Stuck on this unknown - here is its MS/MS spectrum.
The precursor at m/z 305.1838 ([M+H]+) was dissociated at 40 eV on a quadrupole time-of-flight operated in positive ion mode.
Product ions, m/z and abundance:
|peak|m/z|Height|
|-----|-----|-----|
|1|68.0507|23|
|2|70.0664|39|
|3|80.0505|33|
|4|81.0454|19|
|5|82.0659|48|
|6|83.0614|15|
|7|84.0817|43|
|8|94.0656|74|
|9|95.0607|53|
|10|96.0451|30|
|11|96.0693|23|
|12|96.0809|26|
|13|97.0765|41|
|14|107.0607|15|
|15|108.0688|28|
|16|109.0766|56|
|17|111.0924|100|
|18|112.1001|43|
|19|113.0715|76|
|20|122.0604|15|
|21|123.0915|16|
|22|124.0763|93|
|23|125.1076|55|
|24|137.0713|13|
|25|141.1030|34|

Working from [M+H]+: M = 305.1838 - 1.0073 = 304.1765 Da.
Formula: C13H20N8O, +1.7 ppm, RDBE 8 (one of 15 candidates at 10 ppm).
Formulas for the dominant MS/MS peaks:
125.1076 C7H13N2+, loss of C6H8N6O
124.0763 C7H10NO+, loss of C6H11N7
113.0715 C5H9N2O+, loss of C8H12N6
111.0924 C6H11N2+, loss of C7H10N6O
109.0766 C6H9N2+, loss of C7H12N6O
95.0607 C5H7N2+, loss of C8H14N6O
94.0656 C6H8N+, loss of C7H13N7O
84.0817 C5H10N+, loss of C8H11N7O
82.0659 C5H8N+, loss of C8H13N7O
Observed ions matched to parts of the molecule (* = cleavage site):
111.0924 *C1CN(*)CC1N(C)C
109.0766 *C1CN(*)CC1N(C)C
The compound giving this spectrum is 1-[(3R,4S)-3-(dimethylamino)-4-(1H-1,2,3-triazol-1-yl)pyrrolidin-1-yl]-3-(1H-1,2,3-triazol-1-yl)propan-1-one, C13H20N8O, SMILES CN(C)C1CN(C(=O)CCn2ccnn2)CC1n1ccnn1.
Isomers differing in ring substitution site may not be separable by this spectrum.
